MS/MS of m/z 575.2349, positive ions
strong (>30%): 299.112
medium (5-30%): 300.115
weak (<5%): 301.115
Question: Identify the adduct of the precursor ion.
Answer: [2M+Na]+
Question: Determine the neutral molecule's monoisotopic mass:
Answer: 276.1222
Question: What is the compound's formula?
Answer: C13H16N4O3
Question: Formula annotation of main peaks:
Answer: 299.112 C13H16N4NaO3+
Question: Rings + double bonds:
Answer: 8
Question: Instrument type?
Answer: Bruker timsTOF Pro 2
Question: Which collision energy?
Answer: 20 eV
Question: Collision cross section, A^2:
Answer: 229.8
